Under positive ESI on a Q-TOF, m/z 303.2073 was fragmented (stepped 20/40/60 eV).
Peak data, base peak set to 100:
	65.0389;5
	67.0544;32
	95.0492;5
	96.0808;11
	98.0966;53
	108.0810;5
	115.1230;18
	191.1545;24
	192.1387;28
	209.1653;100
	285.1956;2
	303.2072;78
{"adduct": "[M+H]+", "formula": "C18H26N2O2", "groups": "amide, piperidine", "smiles": "O=C(NCC1CCCN(C(=O)C2CC=CC2)C1)C1CC=CC1"}
